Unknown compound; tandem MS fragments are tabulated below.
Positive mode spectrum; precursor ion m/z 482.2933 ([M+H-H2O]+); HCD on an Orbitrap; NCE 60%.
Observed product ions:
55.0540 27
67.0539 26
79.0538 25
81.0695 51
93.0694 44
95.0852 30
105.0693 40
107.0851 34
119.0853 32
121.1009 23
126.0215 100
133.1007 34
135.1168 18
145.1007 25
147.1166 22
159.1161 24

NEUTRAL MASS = 499.2968
FORMULA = C26H45NO6S
NP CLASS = Terpenoids; Steroids; Cholane steroids
GROUPS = amide, alcohol, sulfonic acid, steroid-type tetracycle
SMILES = CC(CCC(=O)NCCS(=O)(=O)O)C1CCC2C3CCC4CC(O)CCC4(C)C3CC(O)C12C
NAME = Taurodeoxycholic acid
